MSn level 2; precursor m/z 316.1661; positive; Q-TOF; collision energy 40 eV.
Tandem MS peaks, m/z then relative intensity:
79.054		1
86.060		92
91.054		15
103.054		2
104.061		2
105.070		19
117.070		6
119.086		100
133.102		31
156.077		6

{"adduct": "[M+H]+", "precursor_ion": "C17H22N3O3+", "fragments": "156.077 C6H10N3O2+, 133.102 C10H13+, 119.086 C9H11+, 117.070 C9H9+, 105.070 C8H9+, 91.054 C7H7+, 86.060 C4H8NO+", "formula": "C17H21N3O3", "rdbe": "9", "groups": "amide, benzene ring, morpholine", "smiles": "CCc1ccc(CCC(=O)N2CCOCC2c2ncon2)cc1"}
